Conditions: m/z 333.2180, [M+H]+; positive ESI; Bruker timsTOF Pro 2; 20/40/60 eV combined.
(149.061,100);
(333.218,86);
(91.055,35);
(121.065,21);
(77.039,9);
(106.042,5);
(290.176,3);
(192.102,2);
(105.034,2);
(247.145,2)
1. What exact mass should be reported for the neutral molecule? 332.2100
2. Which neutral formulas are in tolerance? C19H28N2O3 (+2.2 ppm), C19H31ClF2 (+7.5 ppm), C16H32N2O3S (-7.9 ppm); 19 CHNOPSFCl formulas within 10 ppm
3. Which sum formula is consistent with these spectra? C19H28N2O3
4. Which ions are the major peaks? 149.061 C9H9O2+, 121.065 C8H9O+, 91.055 C7H7+
5. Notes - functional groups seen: amide; methoxy; tertiary amine; benzene ring; piperazine
6. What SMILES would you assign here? COc1cc(C(=O)N2CCN(CCC3CCCO3)CC2)ccc1C
